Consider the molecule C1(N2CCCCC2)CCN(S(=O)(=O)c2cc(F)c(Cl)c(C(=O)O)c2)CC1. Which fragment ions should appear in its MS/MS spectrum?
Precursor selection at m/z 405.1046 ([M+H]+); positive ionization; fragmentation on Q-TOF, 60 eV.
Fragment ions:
# +++, over 30%
116.991; 172.981
# ++, 5 to 30%
84.081 [C5H10N+]; 236.942 [C7H3ClFO4S+]
# +, up to 5%
86.097 [C5H12N+]; 124.979 [C6H2ClO+]; 200.987
